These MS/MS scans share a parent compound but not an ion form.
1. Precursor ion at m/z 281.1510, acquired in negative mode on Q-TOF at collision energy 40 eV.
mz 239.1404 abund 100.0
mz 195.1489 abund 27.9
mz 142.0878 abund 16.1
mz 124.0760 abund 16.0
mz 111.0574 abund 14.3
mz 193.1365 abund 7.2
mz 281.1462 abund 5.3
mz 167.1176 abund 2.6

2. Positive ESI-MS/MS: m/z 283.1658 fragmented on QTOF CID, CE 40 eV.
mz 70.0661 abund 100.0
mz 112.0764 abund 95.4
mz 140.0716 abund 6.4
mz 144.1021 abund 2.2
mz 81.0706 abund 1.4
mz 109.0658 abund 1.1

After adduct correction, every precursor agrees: 282.1583 from 281.1510 as [M-H]-, 282.1585 from 283.1658 as [M+H]+.
Q: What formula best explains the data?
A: C14H22N2O4
Q: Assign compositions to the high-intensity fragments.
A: from the [M-H]- precursor, 239.1404 C12H19N2O3-, 195.1489 C11H19N2O-, 142.0878 C7H12NO2-, 124.0760 C7H10NO-, 111.0574 C5H7N2O-
Q: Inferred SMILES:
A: CC(=O)N1CCCC1C(=O)NC1CCC(C(=O)O)CC1
